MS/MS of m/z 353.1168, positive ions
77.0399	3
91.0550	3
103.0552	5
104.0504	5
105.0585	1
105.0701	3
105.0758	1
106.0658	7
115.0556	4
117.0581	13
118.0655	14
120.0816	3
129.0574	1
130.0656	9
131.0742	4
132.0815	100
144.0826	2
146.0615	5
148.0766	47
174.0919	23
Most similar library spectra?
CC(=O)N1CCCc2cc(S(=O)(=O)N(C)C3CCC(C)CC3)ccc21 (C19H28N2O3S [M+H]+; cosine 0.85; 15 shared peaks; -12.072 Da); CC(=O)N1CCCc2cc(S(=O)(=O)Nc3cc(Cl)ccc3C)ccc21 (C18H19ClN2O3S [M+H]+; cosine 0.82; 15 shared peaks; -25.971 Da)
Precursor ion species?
[M+H]+
Formula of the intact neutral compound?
C16H20N2O5S
Can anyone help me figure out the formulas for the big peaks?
174.0919 C11H12NO+; 148.0766 C9H10NO+; 132.0815 C9H10N+
Identify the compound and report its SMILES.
CC(=O)N1CCCc2cc(S(=O)(=O)NC3CC(C(=O)O)C3)ccc21
Instrument:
Bruker timsTOF Pro 2
CE:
60 eV
Collision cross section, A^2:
190.4
